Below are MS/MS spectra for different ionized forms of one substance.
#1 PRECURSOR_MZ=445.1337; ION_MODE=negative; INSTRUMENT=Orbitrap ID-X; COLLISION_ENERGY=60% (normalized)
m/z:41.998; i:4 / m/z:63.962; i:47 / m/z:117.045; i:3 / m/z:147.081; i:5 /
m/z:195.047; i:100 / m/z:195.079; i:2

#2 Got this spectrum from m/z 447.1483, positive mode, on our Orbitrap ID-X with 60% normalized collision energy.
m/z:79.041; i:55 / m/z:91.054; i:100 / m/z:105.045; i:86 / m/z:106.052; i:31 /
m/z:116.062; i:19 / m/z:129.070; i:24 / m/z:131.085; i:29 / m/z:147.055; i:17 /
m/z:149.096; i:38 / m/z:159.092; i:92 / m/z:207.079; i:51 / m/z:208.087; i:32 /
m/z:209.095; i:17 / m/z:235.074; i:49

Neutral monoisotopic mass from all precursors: 446.1410 from 445.1337 as [M-H]-, 446.1410 from 447.1483 as [M+H]+.
Molecular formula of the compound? C24H22N4O3S
Interpreted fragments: from the [M+H]+ precursor, 208.087 C13H10N3+, 131.085 C10H11+, 129.070 C10H9+, 91.054 C7H7+, 79.041 C5H5N+
Structural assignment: O=S(=O)(Nc1ccccc1Cc1nc(-c2cccnc2)no1)c1ccc2c(c1)CCCC2
